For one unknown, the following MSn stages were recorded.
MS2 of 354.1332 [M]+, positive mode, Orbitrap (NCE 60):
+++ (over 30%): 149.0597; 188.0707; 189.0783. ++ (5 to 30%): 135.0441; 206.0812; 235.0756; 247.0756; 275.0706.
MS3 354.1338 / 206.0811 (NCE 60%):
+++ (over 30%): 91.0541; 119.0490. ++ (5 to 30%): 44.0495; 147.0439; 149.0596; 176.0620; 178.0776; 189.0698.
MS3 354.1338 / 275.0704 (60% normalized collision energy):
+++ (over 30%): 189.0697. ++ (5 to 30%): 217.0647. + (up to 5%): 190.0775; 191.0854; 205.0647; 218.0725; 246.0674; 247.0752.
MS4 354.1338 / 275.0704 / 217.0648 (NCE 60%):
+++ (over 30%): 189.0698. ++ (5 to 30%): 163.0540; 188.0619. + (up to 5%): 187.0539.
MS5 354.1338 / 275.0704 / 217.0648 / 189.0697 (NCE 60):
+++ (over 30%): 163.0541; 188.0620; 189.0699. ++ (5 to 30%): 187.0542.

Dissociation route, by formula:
C20H20NO5+, minus C9H8O2 gives C11H12NO3+
C20H20NO5+, minus C2H9NO2 gives C18H11O3+, minus C2H2O2 gives C16H9O+, minus CO gives C15H9+
- Provide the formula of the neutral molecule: C20H20NO5+
- Assigned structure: C[N+]12CCc3cc4c(cc3C1(O)Cc1ccc3c(c1C2)OCO3)OCO4
- Name: Hydroprotopine
